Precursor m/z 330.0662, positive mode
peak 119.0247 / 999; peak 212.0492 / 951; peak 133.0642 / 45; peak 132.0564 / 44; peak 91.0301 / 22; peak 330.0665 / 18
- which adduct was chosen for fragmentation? [M+H]+
- Possible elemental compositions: C14H11N5O3S (+2.0 ppm), C13H13ClF5NO (-5.0 ppm), C18H13ClFNO2 (-9.0 ppm); 84 CHNOPSFCl formulas within 10 ppm
- Which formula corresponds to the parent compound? C14H11N5O3S
- Interpreted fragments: 212.0492 C8H10N3O2S+; 132.0564 C7H6N3+; 119.0247 C6H3N2O+
- Please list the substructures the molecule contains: aniline nitrogen; nitrile; sulfonamide; benzene ring
- Structure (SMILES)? n1oc(-c2cc(C#N)c[nH]2)nc1-c1cccc(NS(C)(=O)=O)c1
- Which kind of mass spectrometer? Bruker timsTOF Pro 2
- Which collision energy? 20 eV
- Collision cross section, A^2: 183.7
